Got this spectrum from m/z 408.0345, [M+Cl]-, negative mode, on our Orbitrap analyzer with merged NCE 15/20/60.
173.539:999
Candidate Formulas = C18H16ClN3O2S (-0.2 ppm), C12H21Cl2F4NOS (-1.6 ppm), C12H17F2NO8S (+2.2 ppm); 75 CHNOPSFCl formulas within 5 ppm
Formula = C18H16ClN3O2S
